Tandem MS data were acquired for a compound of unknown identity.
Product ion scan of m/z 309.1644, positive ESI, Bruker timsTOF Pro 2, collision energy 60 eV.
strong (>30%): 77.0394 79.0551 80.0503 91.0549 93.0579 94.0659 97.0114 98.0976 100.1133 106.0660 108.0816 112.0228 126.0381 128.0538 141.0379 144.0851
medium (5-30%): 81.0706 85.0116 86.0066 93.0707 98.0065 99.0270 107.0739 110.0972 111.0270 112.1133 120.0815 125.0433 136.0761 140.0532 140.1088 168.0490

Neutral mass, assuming [M+H]+: 309.1644 - 1.0073 = 308.1571 Da.
Candidate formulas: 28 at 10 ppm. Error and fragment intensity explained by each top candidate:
C16H24N2O2S +4.1 ppm, 100%
C11H22F2N6S -7.6 ppm, 99%
C9H21FN8OS +9.1 ppm, 100%
Rather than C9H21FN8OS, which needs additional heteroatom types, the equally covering C16H24N2O2S is selected (+4.1 ppm, RDBE 6).
The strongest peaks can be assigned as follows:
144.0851 C7H14NS+, loss of C9H11NO2
126.0381 C6H8NS+, loss of C10H17NO2
108.0816 C7H10N+, loss of C9H15NO2S
100.1133 C6H14N+, loss of C10H11NO2S
94.0659 C6H8N+, loss of C10H17NO2S
Q: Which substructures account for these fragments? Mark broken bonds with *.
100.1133 *N1CCC(C)CC1
Note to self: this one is CC1CCN(C(=O)CSCc2noc3c2CCCC3)CC1, C16H24N2O2S.
